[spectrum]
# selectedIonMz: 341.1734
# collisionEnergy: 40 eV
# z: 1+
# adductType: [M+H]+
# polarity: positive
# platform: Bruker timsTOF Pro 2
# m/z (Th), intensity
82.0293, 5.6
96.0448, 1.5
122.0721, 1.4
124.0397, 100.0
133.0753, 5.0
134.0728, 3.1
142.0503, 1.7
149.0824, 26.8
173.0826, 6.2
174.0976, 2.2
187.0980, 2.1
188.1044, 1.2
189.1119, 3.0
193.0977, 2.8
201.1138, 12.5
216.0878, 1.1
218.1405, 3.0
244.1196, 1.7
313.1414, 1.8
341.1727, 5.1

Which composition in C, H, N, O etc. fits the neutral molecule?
C17H20N6O2
Assigned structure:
Cc1cn2nc(NC3CCN(C(=O)c4nc(C)oc4C)C3)ccc2n1
